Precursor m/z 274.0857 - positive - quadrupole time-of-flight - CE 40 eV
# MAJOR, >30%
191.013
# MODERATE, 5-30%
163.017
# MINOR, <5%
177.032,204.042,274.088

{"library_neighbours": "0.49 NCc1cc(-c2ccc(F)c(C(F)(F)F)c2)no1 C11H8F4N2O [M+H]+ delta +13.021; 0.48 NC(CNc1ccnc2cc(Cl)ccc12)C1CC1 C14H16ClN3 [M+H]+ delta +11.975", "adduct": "[M+H-NH3]+", "formula": "C13H14F4N2O", "groups": "amide, primary amine, benzene ring, pyrrolidine, trifluoromethyl, aryl fluoride", "smiles": "NCC1CCCN1C(=O)c1cccc(C(F)(F)F)c1F", "name": "1-{1-[2-fluoro-3-(trifluoromethyl)benzoyl]pyrrolidin-2-yl}methanamine"}
